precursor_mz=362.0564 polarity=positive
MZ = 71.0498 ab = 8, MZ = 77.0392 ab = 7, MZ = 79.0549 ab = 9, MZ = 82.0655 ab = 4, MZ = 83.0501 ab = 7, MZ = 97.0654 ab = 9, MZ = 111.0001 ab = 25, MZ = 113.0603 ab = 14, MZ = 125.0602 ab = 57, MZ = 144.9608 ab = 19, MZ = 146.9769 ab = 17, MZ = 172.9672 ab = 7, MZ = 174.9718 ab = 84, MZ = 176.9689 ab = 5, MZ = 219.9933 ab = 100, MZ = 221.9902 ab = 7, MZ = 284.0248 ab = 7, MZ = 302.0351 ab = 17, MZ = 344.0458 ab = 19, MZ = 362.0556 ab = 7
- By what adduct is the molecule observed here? [M+H]+
- Possible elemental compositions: C15H17Cl2NO5 (+2.1 ppm), C12H8FN9O2S (-4.0 ppm), C16H18Cl2FNOS (+5.8 ppm); 131 CHNOPSFCl formulas within 10 ppm
- Provide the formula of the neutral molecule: C15H17Cl2NO5
- Note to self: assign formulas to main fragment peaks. 344.0458 C15H16Cl2NO4+, 219.9933 C8H8Cl2NO2+, 174.9718 C7H5Cl2O+, 125.0602 C7H9O2+, 111.0001 C6H4Cl+
- Determine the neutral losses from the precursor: H2O (water) to 344.0458
- Structure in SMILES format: O=C(O)CC1(NC(=O)COc2ccc(Cl)cc2Cl)CCOCC1
- Instrument: Bruker timsTOF Pro 2
- CE: 20/40/60 eV combined
- CCS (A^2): 179.6
